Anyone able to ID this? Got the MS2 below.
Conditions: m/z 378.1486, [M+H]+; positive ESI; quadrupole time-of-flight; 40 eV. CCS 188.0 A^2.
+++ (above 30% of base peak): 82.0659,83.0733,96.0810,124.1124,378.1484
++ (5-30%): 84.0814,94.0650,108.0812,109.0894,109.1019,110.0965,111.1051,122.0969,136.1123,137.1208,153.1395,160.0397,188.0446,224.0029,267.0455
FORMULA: C18H23N3O4S
SMILES: CN1C(=O)c2ccc(S(=O)(=O)N3CCC(C4CCNC4)CC3)cc2C1=O
NAME: 2-methyl-5-{[4-(pyrrolidin-3-yl)piperidin-1-yl]sulfonyl}-2,3-dihydro-1H-isoindole-1,3-dione
